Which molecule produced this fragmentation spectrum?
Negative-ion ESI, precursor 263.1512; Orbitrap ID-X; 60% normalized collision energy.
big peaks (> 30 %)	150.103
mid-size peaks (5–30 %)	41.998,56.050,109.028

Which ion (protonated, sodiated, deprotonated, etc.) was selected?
[M-H]-
Mass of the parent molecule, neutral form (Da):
264.1586
Calculated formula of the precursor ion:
C13H19N4O2-
Major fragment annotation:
150.103 C8H12N3-, 56.050 C3H6N-, 41.998 CNO-
Annotate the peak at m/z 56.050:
C3H6N-
Signature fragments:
41.998 = cyanate
Formula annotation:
C13H20N4O2
How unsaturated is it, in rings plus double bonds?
6
Suggested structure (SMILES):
c1nc(C(C)(C)C)ncc1NC(=O)N1CCOCC1
